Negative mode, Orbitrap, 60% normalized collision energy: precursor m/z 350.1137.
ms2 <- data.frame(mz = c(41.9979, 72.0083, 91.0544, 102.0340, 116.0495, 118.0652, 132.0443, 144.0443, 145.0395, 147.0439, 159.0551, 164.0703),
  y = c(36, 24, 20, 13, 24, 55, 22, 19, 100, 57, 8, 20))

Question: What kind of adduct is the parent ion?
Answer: [M-H]-
Question: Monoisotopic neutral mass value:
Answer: 351.1219
Question: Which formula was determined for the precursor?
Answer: C19H16N3O4-
Question: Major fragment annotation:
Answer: 164.0703 C9H10NO2-, 145.0395 C8H5N2O-, 144.0443 C9H6NO-, 118.0652 C8H8N-, 116.0495 C8H6N-, 91.0544 C7H7-, 72.0083 C2H2NO2-, 41.9979 CNO-
Question: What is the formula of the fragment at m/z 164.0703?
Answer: C9H10NO2-
Question: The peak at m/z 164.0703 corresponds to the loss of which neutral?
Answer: C10H6N2O2
Question: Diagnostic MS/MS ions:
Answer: 41.9979 = cyanate
Question: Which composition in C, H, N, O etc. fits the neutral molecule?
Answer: C19H17N3O4
Question: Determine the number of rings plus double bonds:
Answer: 13
Question: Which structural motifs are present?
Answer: carboxylic acid, amide, benzene ring
Question: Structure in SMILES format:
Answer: O=C(Cn1ncc2ccccc2c1=O)NC(Cc1ccccc1)C(=O)O
